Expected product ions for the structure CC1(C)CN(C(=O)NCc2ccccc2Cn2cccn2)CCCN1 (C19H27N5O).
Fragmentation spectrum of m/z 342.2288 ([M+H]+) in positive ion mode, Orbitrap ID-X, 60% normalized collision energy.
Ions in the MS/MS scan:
m/z;Intensity;annotation
86.096;1.00;C5H12N+
146.060;0.89;C9H8NO+
171.092;0.44;C11H11N2+
129.138;0.39;C7H17N2+
119.049;0.24;C8H7O+
118.065;0.23;C8H8N+
112.112;0.18;C7H14N+
91.054;0.17;C7H7+
57.070;0.12;C4H9+
58.065;0.11;C3H8N+
84.080;0.09;C5H10N+
144.081;0.08;
155.118;0.06;C8H15N2O+
56.049;0.05;C3H6N+
55.054;0.04;C4H7+
44.049;0.04;C2H6N+
